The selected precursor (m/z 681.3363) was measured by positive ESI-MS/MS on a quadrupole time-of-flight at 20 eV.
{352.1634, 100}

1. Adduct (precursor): [2M+Na]+
2. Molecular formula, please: C18H23N3O3
